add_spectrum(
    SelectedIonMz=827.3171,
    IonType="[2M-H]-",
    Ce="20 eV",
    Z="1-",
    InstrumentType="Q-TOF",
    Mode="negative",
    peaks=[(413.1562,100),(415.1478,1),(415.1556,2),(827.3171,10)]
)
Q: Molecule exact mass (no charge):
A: 414.1613
Q: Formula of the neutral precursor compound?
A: C22H26N2O4S
